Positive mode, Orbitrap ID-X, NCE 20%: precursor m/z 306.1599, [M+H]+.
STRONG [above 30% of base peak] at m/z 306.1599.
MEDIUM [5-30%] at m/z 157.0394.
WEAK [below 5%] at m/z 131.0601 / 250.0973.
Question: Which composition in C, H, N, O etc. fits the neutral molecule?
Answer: C19H19N3O
Question: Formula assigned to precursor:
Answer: C19H20N3O+
Question: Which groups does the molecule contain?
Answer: amide; benzene ring
Question: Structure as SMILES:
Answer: CCCCc1ccc(NC(=O)c2ccc3nccnc3c2)cc1
